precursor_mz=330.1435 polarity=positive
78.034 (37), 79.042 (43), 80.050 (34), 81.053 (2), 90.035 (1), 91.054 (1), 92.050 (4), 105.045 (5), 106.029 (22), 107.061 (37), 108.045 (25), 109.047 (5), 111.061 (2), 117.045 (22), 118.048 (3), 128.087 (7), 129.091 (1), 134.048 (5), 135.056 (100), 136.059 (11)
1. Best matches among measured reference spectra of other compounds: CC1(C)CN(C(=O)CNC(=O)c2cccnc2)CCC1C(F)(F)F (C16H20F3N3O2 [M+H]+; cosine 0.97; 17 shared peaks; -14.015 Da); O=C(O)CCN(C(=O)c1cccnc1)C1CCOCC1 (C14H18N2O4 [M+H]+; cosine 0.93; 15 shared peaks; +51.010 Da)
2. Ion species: [M+H]+
3. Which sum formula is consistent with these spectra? C15H18F3N3O2
4. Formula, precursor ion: C15H19F3N3O2+
5. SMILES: CC1(C)C(C(F)(F)F)CCN1C(=O)CNC(=O)c1cccnc1
6. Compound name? N-{2-[2,2-dimethyl-3-(trifluoromethyl)pyrrolidin-1-yl]-2-oxoethyl}pyridine-3-carboxamide
7. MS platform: Bruker timsTOF Pro 2
8. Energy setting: 60 eV
9. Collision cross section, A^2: 184.7
